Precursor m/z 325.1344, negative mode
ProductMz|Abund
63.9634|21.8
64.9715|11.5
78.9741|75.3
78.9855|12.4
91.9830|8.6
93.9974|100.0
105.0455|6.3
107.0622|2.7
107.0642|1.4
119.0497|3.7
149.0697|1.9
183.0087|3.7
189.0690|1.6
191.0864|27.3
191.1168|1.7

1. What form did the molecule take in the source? [M-H]-
2. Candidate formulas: C14H22N4O3S (+1.3 ppm), C12H24F2N4S2 (+1.9 ppm), C15H15FN8 (+4.0 ppm), C20H23O2P (-5.8 ppm), C10H18N10OS (+9.5 ppm); 44 CHNOPSFCl formulas within 10 ppm
3. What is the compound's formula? C14H22N4O3S
4. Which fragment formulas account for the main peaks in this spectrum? 191.0864 C7H15N2O2S-; 105.0455 C6H5N2-; 93.9974 CH4NO2S-; 91.9830 CH2NO2S-; 78.9855 CH3O2S-; 78.9741 HNO2S-; 64.9715 HO2S-; 63.9634 O2S-
5. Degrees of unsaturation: 6
6. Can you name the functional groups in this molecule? amide; sulfonamide; piperidine; pyrazole
7. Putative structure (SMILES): CS(=O)(=O)NCC1CCN(C(=O)c2n[nH]c3c2CCC3)CC1
8. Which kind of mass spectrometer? Bruker timsTOF Pro 2
9. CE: 60 eV
10. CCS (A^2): 178.8
